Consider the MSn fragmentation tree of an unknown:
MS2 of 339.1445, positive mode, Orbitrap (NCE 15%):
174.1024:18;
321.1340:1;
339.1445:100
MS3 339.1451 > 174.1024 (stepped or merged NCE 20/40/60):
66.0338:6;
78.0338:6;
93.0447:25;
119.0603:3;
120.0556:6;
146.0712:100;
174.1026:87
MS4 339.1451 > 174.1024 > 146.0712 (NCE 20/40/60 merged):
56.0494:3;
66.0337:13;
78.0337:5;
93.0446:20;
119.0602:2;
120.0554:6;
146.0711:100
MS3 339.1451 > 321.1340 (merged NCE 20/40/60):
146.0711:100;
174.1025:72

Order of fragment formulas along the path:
C18H19N4O3+ -(C8H7NO3)-> C10H12N3+ -(C2H4)-> C8H8N3+
C18H19N4O3+ -(H2O)-> C18H17N4O2+
1. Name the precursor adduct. [M+H]+
2. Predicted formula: C18H18N4O3
3. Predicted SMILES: CCn1c(CCNC(=O)c2ccc3c(c2)OCO3)nc2cccnc21
4. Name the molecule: N-(2-{3-ETHYL-3H-IMIDAZO[4,5-B]PYRIDIN-2-YL}ETHYL)-2H-1,3-BENZODIOXOLE-5-CARBOXAMIDE
